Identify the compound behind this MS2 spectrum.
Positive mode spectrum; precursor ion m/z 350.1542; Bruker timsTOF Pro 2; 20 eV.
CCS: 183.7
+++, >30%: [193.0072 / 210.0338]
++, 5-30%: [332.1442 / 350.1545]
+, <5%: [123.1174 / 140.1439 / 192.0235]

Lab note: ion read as [M+H]+, so M = 350.1542 - 1.0073 = 349.1469 Da.
Got 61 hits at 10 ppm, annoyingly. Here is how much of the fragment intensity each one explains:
C11H22F3N3O6 +2.4 ppm, 99%
C17H23N3O3S +2.6 ppm, 100%
C16H25ClFNO4 +3.8 ppm, 100%
Same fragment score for C17H23N3O3S and C16H25ClFNO4; reported formula C17H23N3O3S (error +2.6 ppm, RDBE 8).
Key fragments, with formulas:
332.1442 C17H22N3O2S+, loss of water (H2O)
193.0072 C8H5N2O2S+, loss of C9H19NO
140.1439 C9H18N+, loss of C8H6N2O3S
These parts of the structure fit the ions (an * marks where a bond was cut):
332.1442 *CC(C)(NC(=O)c1cnc2sc(C)cn2c1=O)C1CCCCC1
193.0072 *C(=O)c1cnc2sc(C)cn2c1=O
140.1439 *CC(C)(N*)C1CCCCC1
This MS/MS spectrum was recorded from Cc1cn2c(=O)c(C(=O)NC(C)(CO)C3CCCCC3)cnc2s1, which has the formula C17H23N3O3S.
